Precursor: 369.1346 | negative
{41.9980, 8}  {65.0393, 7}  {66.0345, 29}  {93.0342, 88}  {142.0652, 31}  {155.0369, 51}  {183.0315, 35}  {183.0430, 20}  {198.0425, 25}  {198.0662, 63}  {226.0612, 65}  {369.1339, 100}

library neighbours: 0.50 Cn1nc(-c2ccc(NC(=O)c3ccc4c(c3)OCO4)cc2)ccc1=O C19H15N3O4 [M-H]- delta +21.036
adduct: [M-H]-
candidate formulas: C17H19ClN8 (-0.7 ppm), C22H18N4O2 (-3.0 ppm), C18H14N10 (+4.3 ppm); 47 CHNOPSFCl formulas within 5 ppm
formula: C22H18N4O2
groups: amide; benzene ring
smiles: Cn1nc(-c2ccccc2NC(=O)c2ccc(-n3cccc3)cc2)ccc1=O
instrument: Orbitrap ID-X, MSn scans merged into one pseudo-MS2
collision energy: merged NCE 20/40/45/60
